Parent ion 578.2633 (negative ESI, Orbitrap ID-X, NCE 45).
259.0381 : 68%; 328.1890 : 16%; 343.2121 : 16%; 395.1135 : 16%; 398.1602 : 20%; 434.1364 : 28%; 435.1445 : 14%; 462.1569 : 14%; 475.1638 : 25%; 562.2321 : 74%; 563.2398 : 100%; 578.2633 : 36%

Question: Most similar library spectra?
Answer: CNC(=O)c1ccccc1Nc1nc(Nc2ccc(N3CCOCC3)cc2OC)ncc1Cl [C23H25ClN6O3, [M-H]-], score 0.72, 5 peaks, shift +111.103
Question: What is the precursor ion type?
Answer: [M-H]-
Question: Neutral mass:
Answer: 579.2725
Question: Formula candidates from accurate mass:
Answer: C21H46ClN5O9S (+0.2 ppm), C26H42ClF3N5O2P (-1.9 ppm), C33H39ClF5N (+2.5 ppm), C30H38ClN7O3 (-3.3 ppm), C23H44Cl2N9O2P (-4.6 ppm); 187 CHNOPSFCl formulas within 5 ppm
Question: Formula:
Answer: C30H38ClN7O3
Question: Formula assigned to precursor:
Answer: C30H37ClN7O3-
Question: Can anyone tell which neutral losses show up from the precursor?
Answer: CH3 (a methyl radical) to 563.2398
Question: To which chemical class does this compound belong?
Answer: Benzenoids > Benzene and substituted derivatives
Question: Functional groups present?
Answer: amide, alcohol, methoxy, tertiary amine, aniline nitrogen, benzene ring, piperazine
Question: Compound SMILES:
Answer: C1Cc2c(ccc(Nc3ncc(Cl)c(Nc4ccccc4C(=O)NC)n3)c2OC)CC(N2CCN(CCO)CC2)C1
